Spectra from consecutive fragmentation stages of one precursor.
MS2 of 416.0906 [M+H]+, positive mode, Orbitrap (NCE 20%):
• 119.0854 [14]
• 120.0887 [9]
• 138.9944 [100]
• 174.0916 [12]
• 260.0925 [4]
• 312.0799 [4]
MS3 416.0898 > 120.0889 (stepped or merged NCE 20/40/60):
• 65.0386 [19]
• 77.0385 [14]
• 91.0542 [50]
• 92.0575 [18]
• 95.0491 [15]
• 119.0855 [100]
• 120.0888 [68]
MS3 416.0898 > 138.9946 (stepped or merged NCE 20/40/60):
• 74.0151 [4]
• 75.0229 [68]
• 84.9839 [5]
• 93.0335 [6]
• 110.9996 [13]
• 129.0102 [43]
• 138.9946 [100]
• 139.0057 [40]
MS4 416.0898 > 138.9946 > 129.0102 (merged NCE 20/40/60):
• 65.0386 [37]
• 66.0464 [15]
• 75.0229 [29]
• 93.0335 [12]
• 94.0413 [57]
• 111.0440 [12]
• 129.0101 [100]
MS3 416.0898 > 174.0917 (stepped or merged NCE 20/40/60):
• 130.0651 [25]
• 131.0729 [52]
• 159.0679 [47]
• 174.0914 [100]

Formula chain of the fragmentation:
C21H19ClNO6+ -(C14H15NO5)-> C7H4ClO+
C21H19ClNO6+ -(C10H7ClO5)-> C11H12NO+
1. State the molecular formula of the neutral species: C21H18ClNO6
2. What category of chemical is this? Organoheterocyclic compounds > Indoles and derivatives > Benzoylindoles
3. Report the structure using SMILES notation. O=C(Cc1c(C)n(C(=O)c2ccc(Cl)cc2)c2ccc(OC)cc12)OCC(=O)O
4. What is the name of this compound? acemetacin
